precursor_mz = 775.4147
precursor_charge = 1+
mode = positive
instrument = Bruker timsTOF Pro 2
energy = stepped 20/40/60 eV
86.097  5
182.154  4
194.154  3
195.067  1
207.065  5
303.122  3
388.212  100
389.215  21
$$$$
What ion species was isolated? [2M+H]+. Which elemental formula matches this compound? C22H29NO5. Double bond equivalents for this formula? 9. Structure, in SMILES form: COc1c(C)c2c(c(O)c1CC=C(C)CCC(=O)N1CCCCC1)C(=O)OC2. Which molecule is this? 7-hydroxy-5-methoxy-4-methyl-6-[3-methyl-6-oxo-6-(piperidin-1-yl)hex-2-en-1-yl]-1,3-dihydro-2-benzofuran-1-one.
